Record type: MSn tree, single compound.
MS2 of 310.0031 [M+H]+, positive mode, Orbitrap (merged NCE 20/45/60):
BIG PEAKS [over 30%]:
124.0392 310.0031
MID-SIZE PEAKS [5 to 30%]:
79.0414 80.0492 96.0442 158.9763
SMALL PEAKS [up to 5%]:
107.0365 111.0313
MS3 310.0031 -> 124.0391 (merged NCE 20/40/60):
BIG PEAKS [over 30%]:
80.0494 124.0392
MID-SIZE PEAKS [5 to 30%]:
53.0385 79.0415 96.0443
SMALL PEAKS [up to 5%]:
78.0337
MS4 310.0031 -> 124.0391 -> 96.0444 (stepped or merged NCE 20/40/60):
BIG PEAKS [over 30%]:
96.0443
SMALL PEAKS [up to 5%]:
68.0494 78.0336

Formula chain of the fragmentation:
C14H10Cl2NO3+ -(C8H4Cl2O)-> C6H6NO2+ -(CO)-> C5H6NO+
- Best-fit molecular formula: C14H9Cl2NO3
- Best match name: 2-(3,4-dichlorophenyl)-2-oxoethyl isonicotinate
- Connectivity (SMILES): c1cnccc1C(=O)OCC(=O)c1ccc(Cl)c(Cl)c1
